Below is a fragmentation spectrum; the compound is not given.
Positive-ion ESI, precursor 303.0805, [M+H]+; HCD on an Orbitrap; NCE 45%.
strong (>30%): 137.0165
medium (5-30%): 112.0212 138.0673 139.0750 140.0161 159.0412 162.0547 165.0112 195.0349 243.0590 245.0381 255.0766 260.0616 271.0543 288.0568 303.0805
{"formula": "C15H14N2O3S", "groups": "methoxy, aniline nitrogen, benzene ring, furan, thiazole", "smiles": "COc1ccc(Nc2nc(-c3ccoc3)cs2)c(OC)c1"}
